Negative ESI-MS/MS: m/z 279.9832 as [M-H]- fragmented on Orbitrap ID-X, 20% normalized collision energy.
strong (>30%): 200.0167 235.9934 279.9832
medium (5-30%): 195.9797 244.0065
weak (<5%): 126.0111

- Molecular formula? C12H8ClNO3S
- Structure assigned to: 4-chloro-3-(thiophene-2-amido)benzoic acid
- Enter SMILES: O=C(O)c1ccc(Cl)c(NC(=O)c2cccs2)c1
